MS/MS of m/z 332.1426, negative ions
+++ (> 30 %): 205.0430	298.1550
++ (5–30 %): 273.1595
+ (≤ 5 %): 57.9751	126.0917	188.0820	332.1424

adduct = [M-H]-
formula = C17H23N3O2S
fragments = 205.0430 C10H9N2OS-; 126.0917 C7H12NO-; 57.9751 CNS-
smiles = CCC(=O)Nc1cccc(NC(=S)NC(=O)C2CCCCC2)c1
instrument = Orbitrap ID-X
collision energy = NCE 20
